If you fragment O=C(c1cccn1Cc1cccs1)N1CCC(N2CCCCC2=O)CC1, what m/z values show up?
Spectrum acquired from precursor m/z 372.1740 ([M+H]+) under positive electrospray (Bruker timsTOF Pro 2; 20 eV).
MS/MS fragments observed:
190.033 100
209.129 53
372.175 38
183.150 28
97.011 16
288.170 3
165.139 2
Ion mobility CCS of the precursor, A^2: 186.9
